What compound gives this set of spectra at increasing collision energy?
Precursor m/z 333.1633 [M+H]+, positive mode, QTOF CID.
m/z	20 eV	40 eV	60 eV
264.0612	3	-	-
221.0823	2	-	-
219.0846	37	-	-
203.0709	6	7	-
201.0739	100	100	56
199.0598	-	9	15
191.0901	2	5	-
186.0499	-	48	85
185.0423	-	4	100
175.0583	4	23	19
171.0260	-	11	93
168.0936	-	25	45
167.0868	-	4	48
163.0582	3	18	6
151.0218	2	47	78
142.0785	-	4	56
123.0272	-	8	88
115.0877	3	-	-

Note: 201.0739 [C13H13S+] is the top peak at low CE, replaced by 185.0423 [C12H9S+] once the energy is high.
Question: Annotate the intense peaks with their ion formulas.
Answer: 219.0846 C13H15OS+, 201.0739 C13H13S+, 199.0598 C13H11S+, 186.0499 C12H10S+, 185.0423 C12H9S+, 175.0583 C11H11S+, 171.0260 C11H7S+, 163.0582 C10H11S+
Question: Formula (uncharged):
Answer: C18H24N2O2S
Question: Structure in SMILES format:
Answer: Cc1ccc(SC2CCCC2)c(C(=O)N2CCNC(=O)CC2)c1
Question: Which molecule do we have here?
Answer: 1-[2-(cyclopentylsulfanyl)-5-methylbenzoyl]-1,4-diazepan-5-one
